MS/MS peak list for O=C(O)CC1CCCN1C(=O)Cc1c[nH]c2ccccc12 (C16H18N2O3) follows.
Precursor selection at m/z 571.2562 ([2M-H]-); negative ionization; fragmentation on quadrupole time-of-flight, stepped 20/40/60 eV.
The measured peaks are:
big peaks (>30%): 128.0717 [C6H10NO2-],285.1242 [C16H17N2O3-] | mid-size peaks (5-30%): 156.0457 [C10H6NO-],241.1343 [C15H17N2O-]
Ion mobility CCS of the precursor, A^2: 234.6
